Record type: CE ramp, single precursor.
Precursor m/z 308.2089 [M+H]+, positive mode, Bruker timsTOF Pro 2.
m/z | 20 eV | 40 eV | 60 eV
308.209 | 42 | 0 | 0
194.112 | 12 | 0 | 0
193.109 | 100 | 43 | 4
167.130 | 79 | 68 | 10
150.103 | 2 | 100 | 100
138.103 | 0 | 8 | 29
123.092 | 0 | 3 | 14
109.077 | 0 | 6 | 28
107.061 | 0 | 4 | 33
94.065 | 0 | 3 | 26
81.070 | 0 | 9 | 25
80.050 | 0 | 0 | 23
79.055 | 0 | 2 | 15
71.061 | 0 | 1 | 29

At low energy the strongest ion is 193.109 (C9H13N4O+), but at high energy 150.103 (C8H12N3+) outgrows it.
1. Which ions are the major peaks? 193.109 C9H13N4O+; 167.130 C8H15N4+; 150.103 C8H12N3+; 138.103 C7H12N3+; 123.092 C7H11N2+; 109.077 C6H9N2+; 107.061 C6H7N2+; 94.065 C6H8N+
2. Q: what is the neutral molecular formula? C15H25N5O2
3. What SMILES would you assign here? c1(CNC(=O)NC2(CO)CCCC2)cc(C)nc(N(C)C)n1
4. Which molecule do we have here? 1-{[2-(dimethylamino)-6-methylpyrimidin-4-yl]methyl}-3-[1-(hydroxymethyl)cyclopentyl]urea
